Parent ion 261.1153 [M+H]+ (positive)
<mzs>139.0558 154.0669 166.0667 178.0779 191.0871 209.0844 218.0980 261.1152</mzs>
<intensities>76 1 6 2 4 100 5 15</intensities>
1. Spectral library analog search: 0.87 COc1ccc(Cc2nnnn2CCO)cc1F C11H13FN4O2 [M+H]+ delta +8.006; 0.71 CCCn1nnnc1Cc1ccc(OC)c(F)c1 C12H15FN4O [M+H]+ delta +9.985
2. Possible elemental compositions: C13H13FN4O (+2.6 ppm), C16H12N4 (+7.0 ppm), C8H19F2N2O3P (-8.1 ppm); 19 CHNOPSFCl formulas within 10 ppm
3. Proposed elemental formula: C13H13FN4O
4. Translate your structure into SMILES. CC#CCn1nnnc1Cc1ccc(OC)c(F)c1
5. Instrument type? Bruker timsTOF Pro 2
6. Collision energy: 20 eV
